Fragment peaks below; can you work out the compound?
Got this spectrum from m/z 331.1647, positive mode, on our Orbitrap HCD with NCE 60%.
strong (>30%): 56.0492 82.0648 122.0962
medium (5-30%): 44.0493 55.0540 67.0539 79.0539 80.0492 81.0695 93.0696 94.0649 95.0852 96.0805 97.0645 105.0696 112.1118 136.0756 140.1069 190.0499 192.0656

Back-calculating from [M+H]+, 331.1647 - 1.0073 yields a neutral mass of 330.1574 Da.
22 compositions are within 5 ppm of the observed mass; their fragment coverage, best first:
C13H23ClN6O2 +1.0 ppm, 100%
C18H22N2O4 -1.6 ppm, 100%
C11H22N8O2S -3.7 ppm, 100%
Rather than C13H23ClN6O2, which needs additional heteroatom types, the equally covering C18H22N2O4 is selected (-1.6 ppm, RDBE 9).
Sub-formulas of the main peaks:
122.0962 C8H12N+, loss of C10H11NO4
96.0805 C6H10N+, loss of C12H13NO4
95.0852 C7H11+, loss of C11H12N2O4
82.0648 C5H8N+, loss of C13H15NO4
56.0492 C3H6N+, loss of C15H17NO4
Fragmentation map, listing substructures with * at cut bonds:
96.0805 *CC1CCNCC1
82.0648 *C1CCNCC1
Best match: COC(=O)c1cc2cc(NC(=O)CCC3CCNCC3)ccc2o1 [C18H22N2O4]
